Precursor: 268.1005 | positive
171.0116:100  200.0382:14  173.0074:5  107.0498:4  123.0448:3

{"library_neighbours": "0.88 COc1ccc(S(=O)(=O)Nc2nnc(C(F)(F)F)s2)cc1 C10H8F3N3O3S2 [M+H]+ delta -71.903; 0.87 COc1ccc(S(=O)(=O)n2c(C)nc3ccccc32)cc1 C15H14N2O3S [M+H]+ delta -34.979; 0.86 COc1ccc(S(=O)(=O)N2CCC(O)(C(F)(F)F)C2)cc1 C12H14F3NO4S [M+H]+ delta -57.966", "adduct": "[M+H]+", "neutral_mass": "267.0929", "formula": "C13H17NO3S", "fragments": "200.0382 C8H10NO3S+, 171.0116 C7H7O3S+, 107.0498 C7H7O+", "rdbe": "6", "smiles": "COc1ccc(S(=O)(=O)N2CC=C(C)CC2)cc1", "instrument": "Bruker timsTOF Pro 2", "collision_energy": "20 eV", "ccs": "155.6"}
